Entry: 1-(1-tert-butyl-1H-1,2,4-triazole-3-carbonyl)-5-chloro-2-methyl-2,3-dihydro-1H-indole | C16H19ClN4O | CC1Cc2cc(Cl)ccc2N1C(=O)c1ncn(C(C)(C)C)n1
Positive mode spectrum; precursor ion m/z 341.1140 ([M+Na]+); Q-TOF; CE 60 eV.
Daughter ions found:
strong (>30%): 134.0680 [C5H9N3Na+] 133.0659 133.0463 115.0549 [C9H7+]
medium (5-30%): 204.0945 190.0822 [C7H11N4NaO+] 159.0665 [C8H7N4+] 133.0623 132.0591 125.0470 124.0624 108.0441
CCS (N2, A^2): 190.4
